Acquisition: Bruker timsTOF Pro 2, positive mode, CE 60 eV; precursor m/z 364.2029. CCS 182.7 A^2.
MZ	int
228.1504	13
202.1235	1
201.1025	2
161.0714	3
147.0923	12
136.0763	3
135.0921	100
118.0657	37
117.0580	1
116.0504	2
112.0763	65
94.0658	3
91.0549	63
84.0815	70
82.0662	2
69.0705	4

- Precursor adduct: [M+H]+
- What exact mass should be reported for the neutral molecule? 363.1947
- Which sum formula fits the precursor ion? C22H26N3O2+
- Peak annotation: 228.1504 C14H18N3+; 147.0923 C9H11N2+; 135.0921 C8H11N2+; 118.0657 C8H8N+; 112.0763 C6H10NO+; 91.0549 C7H7+; 84.0815 C5H10N+; 69.0705 C5H9+
- Write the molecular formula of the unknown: C22H25N3O2
- Tentative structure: O=C(Nc1cc2c(cn1)CCC2)C1CCCN(C(=O)Cc2ccccc2)C1
- Identity: N-{5H,6H,7H-cyclopenta[c]pyridin-3-yl}-1-(2-phenylacetyl)piperidine-3-carboxamide
